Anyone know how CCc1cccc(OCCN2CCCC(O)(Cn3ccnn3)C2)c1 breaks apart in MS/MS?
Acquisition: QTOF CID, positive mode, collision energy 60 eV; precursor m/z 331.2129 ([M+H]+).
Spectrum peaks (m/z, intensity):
77.039	594
82.065	542
94.066	931
95.073	820
96.081	516
108.081	557
110.097	999
124.113	802
